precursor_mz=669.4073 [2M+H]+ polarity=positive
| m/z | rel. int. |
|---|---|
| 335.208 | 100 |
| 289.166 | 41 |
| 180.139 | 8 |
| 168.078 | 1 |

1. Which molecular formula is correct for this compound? C17H26N4O3
2. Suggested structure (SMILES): CCOC(=O)c1ncn(C2CCN(C(=O)C3(C)CCC3)CC2)c1N
3. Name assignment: ethyl 5-amino-1-[1-(1-methylcyclobutanecarbonyl)piperidin-4-yl]-1H-imidazole-4-carboxylate
4. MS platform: Bruker timsTOF Pro 2
5. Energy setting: stepped 20/40/60 eV
6. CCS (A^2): 276.2
